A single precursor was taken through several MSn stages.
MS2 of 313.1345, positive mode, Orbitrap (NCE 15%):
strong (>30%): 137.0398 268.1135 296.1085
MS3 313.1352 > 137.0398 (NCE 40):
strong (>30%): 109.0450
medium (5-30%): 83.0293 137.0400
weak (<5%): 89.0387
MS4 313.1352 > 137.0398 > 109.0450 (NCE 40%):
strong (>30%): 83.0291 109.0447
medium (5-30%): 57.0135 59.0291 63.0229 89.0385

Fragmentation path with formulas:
C18H18FN2O2+ -(C10H12N2O)-> C8H6FO+ -(CO)-> C7H6F+
Ionization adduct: [M+H]+
Top-ranked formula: C18H17FN2O2
Any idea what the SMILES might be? Cc1cc(F)ccc1C(=O)N1Cc2ccccc2CC1C(N)=O
